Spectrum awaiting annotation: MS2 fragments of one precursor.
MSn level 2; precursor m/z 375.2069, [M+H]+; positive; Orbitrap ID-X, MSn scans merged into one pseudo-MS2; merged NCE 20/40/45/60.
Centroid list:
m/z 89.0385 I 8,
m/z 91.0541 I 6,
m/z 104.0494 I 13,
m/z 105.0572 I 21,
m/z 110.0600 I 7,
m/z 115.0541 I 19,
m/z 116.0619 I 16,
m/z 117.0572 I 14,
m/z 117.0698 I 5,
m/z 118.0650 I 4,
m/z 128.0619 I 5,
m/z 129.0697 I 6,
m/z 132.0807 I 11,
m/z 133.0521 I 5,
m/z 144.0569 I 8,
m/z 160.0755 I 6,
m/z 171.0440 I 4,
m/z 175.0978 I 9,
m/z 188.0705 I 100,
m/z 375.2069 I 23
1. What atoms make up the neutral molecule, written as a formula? C24H26N2O2
2. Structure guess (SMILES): O=C1CCCc2cc(C(=O)N3CC(c4ccccc4)C4CCCC43)ccc2N1
